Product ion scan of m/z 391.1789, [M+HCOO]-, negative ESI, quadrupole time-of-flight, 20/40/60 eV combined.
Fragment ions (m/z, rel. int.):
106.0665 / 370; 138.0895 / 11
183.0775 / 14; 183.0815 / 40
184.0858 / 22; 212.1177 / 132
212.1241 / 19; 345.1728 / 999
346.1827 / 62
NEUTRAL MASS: 346.1794
PRECURSOR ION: C22H23N4O3-
NEUTRAL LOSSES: CH2O2 (formic acid from the adduct) to 345.1728
FORMULA: C21H22N4O
RDBE: 13
NAME: 2-cyclopropyl-N-(3-{5H,6H,7H,8H-imidazo[1,2-a]pyridin-2-yl}phenyl)-1H-pyrrole-3-carboxamide
SMILES: O=C(Nc1cccc(-c2cn3c(n2)CCCC3)c1)c1cc[nH]c1C1CC1
